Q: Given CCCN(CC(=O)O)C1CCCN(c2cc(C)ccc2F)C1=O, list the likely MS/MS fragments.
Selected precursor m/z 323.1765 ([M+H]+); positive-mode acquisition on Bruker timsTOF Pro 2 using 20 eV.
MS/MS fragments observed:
112.113:28 170.118:338 178.103:675 180.119:53 249.177:122 277.172:999 295.183:146 323.177:809
